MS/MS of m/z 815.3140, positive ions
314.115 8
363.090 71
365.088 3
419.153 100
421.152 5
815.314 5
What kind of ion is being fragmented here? [2M+Na]+
MolecularFormula: C21H24N4O2S
Instrument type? Bruker timsTOF Pro 2
Energy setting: stepped 20/40/60 eV
CCS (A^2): 280.1
